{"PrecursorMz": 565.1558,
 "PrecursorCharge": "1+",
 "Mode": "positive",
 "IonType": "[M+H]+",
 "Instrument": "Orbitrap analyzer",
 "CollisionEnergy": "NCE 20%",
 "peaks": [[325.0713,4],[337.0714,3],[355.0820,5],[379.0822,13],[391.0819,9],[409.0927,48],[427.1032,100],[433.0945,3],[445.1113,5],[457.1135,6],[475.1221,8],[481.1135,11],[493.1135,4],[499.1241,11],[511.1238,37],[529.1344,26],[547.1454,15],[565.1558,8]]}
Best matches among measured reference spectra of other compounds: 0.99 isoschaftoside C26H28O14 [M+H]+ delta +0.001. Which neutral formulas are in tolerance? C26H28O14 (+1.1 ppm), C22H25ClF4N6O5 (-4.6 ppm), C30H29ClF4O2S (-4.9 ppm); 382 CHNOPSFCl formulas within 5 ppm. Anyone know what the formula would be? C26H28O14. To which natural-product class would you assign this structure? Shikimates and Phenylpropanoids / Flavonoids. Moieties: phenol, alcohol, benzene ring. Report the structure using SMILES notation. c1(=O)cc(-c2ccc(O)cc2)oc2c(C3OCC(O)C(O)C3O)c(O)c(C3OC(CO)C(O)C(O)C3O)c(O)c12. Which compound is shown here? Schaftoside. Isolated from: Passiflora incarnata, Vitex polygama, among others.
